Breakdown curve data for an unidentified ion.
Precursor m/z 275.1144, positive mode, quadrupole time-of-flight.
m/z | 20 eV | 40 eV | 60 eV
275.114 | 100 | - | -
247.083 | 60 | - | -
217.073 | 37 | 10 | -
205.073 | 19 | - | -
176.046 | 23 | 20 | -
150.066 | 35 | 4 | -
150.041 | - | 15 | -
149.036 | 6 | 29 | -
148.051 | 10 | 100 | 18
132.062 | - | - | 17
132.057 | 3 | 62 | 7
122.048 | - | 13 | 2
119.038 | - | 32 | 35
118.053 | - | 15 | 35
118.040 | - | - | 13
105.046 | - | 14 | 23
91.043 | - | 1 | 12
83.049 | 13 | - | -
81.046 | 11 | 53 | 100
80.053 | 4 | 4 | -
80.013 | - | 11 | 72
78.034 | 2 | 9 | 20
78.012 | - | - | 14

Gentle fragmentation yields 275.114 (C13H15N4O3+) as the main ion, while stronger fragmentation makes 81.046 (C4H5N2+) the main ion.
{"adduct": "[M+H]+", "fragments": "247.083 C11H11N4O3+, 217.073 C10H9N4O2+, 205.073 C9H9N4O2+, 176.046 C8H6N3O2+, 150.066 C7H8N3O+, 149.036 C7H5N2O2+, 148.051 C7H6N3O+, 132.057 C7H6N3+", "formula": "C13H14N4O3", "smiles": "O=C(c1cc(Cn2cccn2)on1)N1CCC12COC2"}
